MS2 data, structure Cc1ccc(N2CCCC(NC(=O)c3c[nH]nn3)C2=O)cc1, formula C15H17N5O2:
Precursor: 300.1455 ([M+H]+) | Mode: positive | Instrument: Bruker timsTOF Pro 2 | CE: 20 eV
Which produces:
120.081 : 19
160.113 : 100
188.108 : 17
189.115 : 26
244.145 : 11
272.139 : 24
282.135 : 23
300.146 : 69
